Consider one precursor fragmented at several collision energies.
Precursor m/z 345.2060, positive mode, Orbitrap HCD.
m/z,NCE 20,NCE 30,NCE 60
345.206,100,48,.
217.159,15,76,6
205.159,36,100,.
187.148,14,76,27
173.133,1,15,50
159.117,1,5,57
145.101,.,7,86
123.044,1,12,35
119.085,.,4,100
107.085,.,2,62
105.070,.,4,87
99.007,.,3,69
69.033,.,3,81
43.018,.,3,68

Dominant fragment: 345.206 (C21H29O4+) at low energy, 119.085 (C9H11+) at high energy.
1. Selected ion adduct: [M+H]+
2. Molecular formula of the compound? C21H28O4
3. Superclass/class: Organoheterocyclic compounds / Naphthopyrans
4. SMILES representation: CC1CC(=O)C2=C(O1)OC1(C)CCC3C(C)(C)C=CC(=O)C3(C)C1C2
